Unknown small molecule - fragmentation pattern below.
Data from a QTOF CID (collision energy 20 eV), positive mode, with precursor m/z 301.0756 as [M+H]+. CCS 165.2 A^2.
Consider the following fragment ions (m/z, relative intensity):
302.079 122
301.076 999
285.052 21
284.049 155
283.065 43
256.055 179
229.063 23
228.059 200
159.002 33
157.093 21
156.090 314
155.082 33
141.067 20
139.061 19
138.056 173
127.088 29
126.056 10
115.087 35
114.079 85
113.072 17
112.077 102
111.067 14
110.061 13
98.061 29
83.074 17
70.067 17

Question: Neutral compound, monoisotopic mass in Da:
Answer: 300.0677
Question: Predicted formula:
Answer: C13H14ClFN2O3
Question: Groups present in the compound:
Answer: amide; benzene ring; pyrrolidine; aryl fluoride; aryl chloride
Question: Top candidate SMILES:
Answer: C1C(C(N)=O)CCN1C(=O)COc1ccc(F)cc1Cl
